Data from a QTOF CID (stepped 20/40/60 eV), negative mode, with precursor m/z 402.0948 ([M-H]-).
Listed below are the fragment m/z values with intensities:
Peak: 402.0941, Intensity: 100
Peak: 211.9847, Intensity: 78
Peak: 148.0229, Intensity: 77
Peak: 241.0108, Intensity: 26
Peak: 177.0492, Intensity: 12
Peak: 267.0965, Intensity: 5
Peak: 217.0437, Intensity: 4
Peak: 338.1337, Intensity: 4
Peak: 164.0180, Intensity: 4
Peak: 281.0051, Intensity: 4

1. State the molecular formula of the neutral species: C19H21N3O3S2
2. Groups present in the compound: amide; sulfonamide; benzene ring; thiazole
3. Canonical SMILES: Cc1ccc(C)c(NC(=O)CN(C)S(=O)(=O)c2ccc3nc(C)sc3c2)c1
